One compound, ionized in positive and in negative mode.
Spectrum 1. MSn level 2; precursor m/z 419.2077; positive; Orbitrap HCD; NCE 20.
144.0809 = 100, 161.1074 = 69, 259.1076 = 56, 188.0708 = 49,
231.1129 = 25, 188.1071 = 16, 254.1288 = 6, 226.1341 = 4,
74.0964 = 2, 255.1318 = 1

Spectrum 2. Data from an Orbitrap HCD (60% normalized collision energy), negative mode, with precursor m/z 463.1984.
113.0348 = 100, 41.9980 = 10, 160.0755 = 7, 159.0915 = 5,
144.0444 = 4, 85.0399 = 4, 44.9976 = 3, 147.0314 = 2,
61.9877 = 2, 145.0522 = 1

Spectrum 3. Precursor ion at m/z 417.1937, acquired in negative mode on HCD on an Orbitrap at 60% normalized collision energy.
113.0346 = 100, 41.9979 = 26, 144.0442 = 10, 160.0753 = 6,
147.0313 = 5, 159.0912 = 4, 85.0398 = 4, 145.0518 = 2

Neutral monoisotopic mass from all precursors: 418.2004 from 419.2077 as [M+H]+; 418.2002 from 463.1984 as [M+HCOO]-; 418.2010 from 417.1937 as [M-H]-.
1. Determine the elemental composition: C24H26N4O3
2. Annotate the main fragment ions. from the [M+H]+ precursor, 259.1076 C14H15N2O3+, 231.1129 C13H15N2O2+, 188.0708 C11H10NO2+, 161.1074 C10H13N2+, 144.0809 C10H10N+
3. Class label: Organic acids and derivatives > Carboxylic acids and derivatives
4. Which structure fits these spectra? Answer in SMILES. COc1ccc2c(c1)cc(C(=O)NC(C)C(=O)NCCc1c[nH]c3ccccc13)n2C
